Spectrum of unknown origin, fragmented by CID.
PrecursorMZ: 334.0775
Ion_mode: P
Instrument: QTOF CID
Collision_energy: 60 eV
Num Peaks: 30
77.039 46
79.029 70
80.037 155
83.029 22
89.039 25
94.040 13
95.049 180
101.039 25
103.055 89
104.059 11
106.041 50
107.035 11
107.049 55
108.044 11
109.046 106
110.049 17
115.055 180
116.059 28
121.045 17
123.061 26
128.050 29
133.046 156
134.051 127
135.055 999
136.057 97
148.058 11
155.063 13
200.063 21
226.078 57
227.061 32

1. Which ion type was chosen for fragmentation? [M+H]+
2. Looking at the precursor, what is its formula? C14H13FN5O2S+
3. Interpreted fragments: 133.046 C9H6F+, 109.046 C7H6F+, 77.039 C6H5+
4. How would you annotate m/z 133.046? C9H6F+
5. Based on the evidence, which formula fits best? C14H12FN5O2S
6. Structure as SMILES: O=S(=O)(Nc1nc2ncccn2n1)c1ccc(C2CC2)cc1F
